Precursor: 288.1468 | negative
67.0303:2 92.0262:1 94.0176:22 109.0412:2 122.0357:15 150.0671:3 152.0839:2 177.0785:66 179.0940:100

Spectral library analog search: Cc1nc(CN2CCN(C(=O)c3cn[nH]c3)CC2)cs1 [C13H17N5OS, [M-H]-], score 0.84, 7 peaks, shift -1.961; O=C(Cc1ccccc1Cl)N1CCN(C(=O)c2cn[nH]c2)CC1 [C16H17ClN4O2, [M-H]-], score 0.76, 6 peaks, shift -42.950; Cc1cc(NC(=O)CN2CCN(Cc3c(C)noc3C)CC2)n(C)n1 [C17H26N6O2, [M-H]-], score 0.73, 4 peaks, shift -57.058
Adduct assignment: [M-H]-
Monoisotopic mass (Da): 289.1539
So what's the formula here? C14H19N5O2
Key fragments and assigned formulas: 179.0940 C8H11N4O-; 177.0785 C8H9N4O-; 122.0357 C5H4N3O-
Chemical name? 1-[(3,5-dimethyl-1,2-oxazol-4-yl)methyl]-4-(1H-pyrazole-4-carbonyl)piperazine
Structure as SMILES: Cc1noc(C)c1CN1CCN(C(=O)c2cn[nH]c2)CC1
Instrument: Bruker timsTOF Pro 2
Energy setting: 40 eV
CCS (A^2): 179.0
